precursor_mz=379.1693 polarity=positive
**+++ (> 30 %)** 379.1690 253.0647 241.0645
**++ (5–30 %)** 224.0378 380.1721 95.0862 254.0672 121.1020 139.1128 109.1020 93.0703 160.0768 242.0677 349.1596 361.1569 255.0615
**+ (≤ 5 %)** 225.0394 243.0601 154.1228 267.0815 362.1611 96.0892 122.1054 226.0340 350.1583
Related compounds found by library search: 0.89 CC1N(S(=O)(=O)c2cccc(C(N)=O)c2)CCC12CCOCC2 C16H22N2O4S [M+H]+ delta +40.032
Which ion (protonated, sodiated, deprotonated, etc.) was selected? [M+H]+
Candidate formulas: C14H29F2O7P (+0.3 ppm), C19H26N2O4S (+1.8 ppm), C17H29ClFN2O2P (-5.0 ppm), C13H26ClF3N4O3 (-6.7 ppm), C14H24F2N6O2S (-7.7 ppm); 96 CHNOPSFCl formulas within 10 ppm
Formula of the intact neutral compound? C19H26N2O4S
Functional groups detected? amide; sulfonamide; benzene ring; pyrrolidine
What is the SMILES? CC(=O)N1CCc2ccc(S(=O)(=O)N3CCC4(CCOCC4)C3C)cc21
Instrument: Bruker timsTOF Pro 2
CE: 20 eV
CCS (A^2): 187.6
